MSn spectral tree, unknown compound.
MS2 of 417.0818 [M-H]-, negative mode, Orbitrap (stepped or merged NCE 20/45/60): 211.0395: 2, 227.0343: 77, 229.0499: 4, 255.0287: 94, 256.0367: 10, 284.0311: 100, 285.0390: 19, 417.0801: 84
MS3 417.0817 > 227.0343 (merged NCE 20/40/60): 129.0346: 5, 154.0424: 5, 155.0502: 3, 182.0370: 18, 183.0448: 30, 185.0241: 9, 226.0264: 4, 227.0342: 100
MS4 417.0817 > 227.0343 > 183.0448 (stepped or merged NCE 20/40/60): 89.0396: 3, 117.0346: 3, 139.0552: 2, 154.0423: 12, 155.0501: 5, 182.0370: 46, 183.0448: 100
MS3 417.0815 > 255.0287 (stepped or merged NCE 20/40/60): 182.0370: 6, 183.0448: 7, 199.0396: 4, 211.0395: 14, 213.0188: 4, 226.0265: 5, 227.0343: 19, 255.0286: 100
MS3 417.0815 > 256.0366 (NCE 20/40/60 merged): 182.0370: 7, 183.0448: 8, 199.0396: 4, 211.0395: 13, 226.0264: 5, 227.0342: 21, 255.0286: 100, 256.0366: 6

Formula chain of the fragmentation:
C20H17O10- -(C6H10O5)-> C14H7O5-
C20H17O10- -(C6H9O5)-> C14H8O5-
formula	C20H18O10
class	Flavonoid glycosides
smiles	O1CC(O)C(O)C(O)C1Oc1c(-c2ccc(O)cc2)oc2cc(O)cc(O)c2c1=O
reported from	Rosa gallica, Rosa chinensis
